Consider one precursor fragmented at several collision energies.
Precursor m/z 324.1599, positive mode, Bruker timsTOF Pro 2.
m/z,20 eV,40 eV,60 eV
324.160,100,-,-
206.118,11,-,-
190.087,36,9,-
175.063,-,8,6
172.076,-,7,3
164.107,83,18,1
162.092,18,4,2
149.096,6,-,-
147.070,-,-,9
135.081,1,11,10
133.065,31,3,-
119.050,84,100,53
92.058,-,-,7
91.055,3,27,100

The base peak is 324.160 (C20H22NO3+) when the collision energy is low and 91.055 (C7H7+) when it is high.
Ion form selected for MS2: [M+H]+
Proposed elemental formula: C20H21NO3
Proposed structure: COc1ccc2c(c1)CCN(C(=O)CC1OCc3ccccc31)C2
